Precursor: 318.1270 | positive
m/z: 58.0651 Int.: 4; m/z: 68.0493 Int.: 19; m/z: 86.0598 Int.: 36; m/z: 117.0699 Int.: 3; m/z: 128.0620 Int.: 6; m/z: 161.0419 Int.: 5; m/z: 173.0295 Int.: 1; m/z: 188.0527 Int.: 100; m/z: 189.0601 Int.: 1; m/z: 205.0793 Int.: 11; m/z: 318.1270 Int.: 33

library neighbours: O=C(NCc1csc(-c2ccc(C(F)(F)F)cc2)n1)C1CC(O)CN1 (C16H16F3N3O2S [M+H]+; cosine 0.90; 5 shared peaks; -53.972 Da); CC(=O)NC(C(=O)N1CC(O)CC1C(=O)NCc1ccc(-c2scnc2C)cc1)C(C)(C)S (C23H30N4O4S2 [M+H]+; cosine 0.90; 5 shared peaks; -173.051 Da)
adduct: [M+H]+
formula: C16H19N3O2S
fragments: 188.0527 C11H10NS+; 86.0598 C4H8NO+; 68.0493 C4H6N+
name: (2S,4R)-4-hydroxy-N-(4-(4-methylthiazol-5-yl)benzyl)pyrrolidine-2-carboxamide
smiles: c1(-c2scnc2C)ccc(CNC(=O)C2CC(O)CN2)cc1
instrument: Orbitrap ID-X
collision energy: NCE 20/30/60 merged
